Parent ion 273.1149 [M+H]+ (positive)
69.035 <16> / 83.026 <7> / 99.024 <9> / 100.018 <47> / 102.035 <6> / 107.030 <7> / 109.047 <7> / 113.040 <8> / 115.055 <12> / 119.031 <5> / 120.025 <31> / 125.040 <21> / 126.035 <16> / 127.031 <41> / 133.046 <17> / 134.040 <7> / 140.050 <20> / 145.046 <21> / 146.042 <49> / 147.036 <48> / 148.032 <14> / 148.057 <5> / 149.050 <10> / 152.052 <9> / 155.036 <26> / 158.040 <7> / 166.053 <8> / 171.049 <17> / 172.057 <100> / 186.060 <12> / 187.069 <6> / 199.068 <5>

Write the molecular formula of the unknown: C14H13FN4O. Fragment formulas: 172.057 C11H7FN+; 171.049 C11H6FN+; 147.036 C8H4FN2+; 146.042 C9H5FN+; 145.046 C10H6F+; 133.046 C9H6F+; 120.025 C7H3FN+; 100.018 C7H2N+. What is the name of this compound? 2-fluoro-6-[3-(3-methyl-1,2,4-oxadiazol-5-yl)pyrrolidin-1-yl]benzonitrile. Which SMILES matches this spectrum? Cc1noc(C2CCN(c3cccc(F)c3C#N)C2)n1. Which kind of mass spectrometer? Bruker timsTOF Pro 2. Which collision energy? 60 eV. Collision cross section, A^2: 154.5.
